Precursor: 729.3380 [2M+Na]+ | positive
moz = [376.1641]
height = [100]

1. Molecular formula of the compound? C20H23N3O3
2. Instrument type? Bruker timsTOF Pro 2
3. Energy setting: 60 eV
4. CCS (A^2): 272.9
